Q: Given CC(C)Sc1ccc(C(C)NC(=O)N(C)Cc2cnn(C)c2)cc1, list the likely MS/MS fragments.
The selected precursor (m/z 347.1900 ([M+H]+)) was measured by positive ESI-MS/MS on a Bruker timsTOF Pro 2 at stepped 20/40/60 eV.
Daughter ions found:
TALL: m/z 95.062 [C5H7N2+]; 137.043 [C8H9S+]; 179.090 [C11H15S+]; 347.191 [C18H27N4OS+]
MEDIUM: m/z 83.062 [C4H7N2+]; 103.055 [C8H7+]; 104.063 [C8H8+]; 109.012 [C6H5S+]; 123.027; 135.028 [C8H7S+]; 165.074 [C10H13S+]; 305.144 [C15H21N4OS+]
Ion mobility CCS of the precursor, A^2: 179.4
